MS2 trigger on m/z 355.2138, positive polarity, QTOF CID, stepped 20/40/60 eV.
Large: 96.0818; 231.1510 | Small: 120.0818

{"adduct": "[M+H]+", "neutral_mass": "354.2056", "formula": "C20H26N4O2", "groups": "amide, tertiary amine, benzene ring, piperidine", "smiles": "CN(C(=O)CN1CCCCC1c1nnc(C2CCC2)o1)c1ccccc1", "name": "2-[2-(5-cyclobutyl-1,3,4-oxadiazol-2-yl)piperidin-1-yl]-N-methyl-N-phenylacetamide"}
